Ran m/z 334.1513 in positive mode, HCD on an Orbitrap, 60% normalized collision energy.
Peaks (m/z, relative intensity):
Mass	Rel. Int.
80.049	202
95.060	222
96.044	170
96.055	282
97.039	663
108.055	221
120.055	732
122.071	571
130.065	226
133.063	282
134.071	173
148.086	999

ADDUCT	[M+H]+
NEUTRAL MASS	333.1450
PRECURSOR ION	C16H16N9+
FRAGMENTS	148.086 C8H10N3+; 133.063 C7H7N3+; 122.071 C6H8N3+; 120.055 C6H6N3+; 96.055 C4H6N3+
FORMULA	C16H15N9
RDBE	14
GROUPS	aniline nitrogen, benzene ring, piperazine, pyrimidine
SMILES	c1cnc(N2CCN(c3nn4nnnc4c4ccccc34)CC2)nc1
NAME	2-(4-{[1,2,3,4]TETRAZOLO[5,1-A]PHTHALAZIN-6-YL}PIPERAZIN-1-YL)PYRIMIDINE
